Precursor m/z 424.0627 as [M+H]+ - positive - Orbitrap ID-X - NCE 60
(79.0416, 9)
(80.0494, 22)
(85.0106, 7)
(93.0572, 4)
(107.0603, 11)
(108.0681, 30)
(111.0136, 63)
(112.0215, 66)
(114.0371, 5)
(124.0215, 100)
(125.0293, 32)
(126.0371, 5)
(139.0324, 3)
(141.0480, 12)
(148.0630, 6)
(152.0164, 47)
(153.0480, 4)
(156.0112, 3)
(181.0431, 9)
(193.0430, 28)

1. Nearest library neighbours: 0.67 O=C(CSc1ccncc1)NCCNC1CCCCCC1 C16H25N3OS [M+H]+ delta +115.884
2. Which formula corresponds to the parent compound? C17H17N3O6S2
3. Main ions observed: 124.0215 C6H6NS+, 112.0215 C5H6NS+, 111.0136 C5H5NS+
4. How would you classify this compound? Amino acids, peptides, and analogues
5. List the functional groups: carboxylic acid, ester, amide, lactam, thioether, pyridine
6. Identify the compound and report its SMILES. C1SC2C(NC(=O)CSc3ccncc3)C(=O)N2C(C(=O)O)=C1COC(C)=O
7. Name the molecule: cephapirin
